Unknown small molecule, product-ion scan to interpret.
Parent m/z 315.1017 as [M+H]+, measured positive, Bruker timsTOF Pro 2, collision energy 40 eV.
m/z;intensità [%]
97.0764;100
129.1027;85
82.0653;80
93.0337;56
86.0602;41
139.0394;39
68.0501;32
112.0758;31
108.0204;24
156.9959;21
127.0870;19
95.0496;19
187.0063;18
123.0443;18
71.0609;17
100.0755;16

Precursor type [M+H]+; M(neutral) = 315.1017 - 1.0073 = 314.0944 Da.
Searched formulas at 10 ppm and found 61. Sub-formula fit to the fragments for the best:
C13H16ClFN4O2 -0.5 ppm, 97%
C11H12F2N6O3 +1.7 ppm, 97%
C8H13F3N6O4 -2.0 ppm, 94%
C13H18N2O5S +2.5 ppm, 100%
Note: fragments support C13H18N2O5S best. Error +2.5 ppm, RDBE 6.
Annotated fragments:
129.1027 C6H13N2O+, loss of C7H6O4S
97.0764 C5H9N2+, loss of C8H10O5S
93.0337 C6H5O+, loss of C7H14N2O4S
86.0602 C4H8NO+, loss of C9H11NO4S
82.0653 C5H8N+, loss of C8H11NO5S
Fragment-to-structure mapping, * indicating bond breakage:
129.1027 *N1CC(NC2COC2)C1
93.0337 *c1cccc(O)c1*
86.0602 *C(*)NC1COC1
What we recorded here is 3-methoxy-2-({3-[(oxetan-3-yl)amino]azetidin-1-yl}sulfonyl)phenol, with formula C13H18N2O5S and SMILES COc1cccc(O)c1S(=O)(=O)N1CC(NC2COC2)C1.
